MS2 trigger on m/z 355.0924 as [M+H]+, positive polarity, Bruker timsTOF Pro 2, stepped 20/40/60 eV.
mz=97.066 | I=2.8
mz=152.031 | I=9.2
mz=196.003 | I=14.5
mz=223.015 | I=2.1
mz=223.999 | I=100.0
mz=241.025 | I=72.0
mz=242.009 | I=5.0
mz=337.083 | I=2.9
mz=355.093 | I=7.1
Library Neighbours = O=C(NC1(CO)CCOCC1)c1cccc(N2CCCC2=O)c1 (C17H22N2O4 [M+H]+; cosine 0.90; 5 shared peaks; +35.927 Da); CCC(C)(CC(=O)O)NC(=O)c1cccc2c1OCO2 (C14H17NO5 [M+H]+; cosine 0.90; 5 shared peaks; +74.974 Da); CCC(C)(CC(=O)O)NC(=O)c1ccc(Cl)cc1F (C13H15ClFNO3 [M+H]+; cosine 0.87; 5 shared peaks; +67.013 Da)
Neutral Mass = 354.0850
Formula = C16H16F2N2O3S
Precursor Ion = C16H17F2N2O3S+
Fragments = 241.025 C10H7F2N2OS+; 223.999 C10H4F2NOS+
Smiles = O=C(NC1(CO)CCOCC1)c1csc(-c2c(F)cccc2F)n1
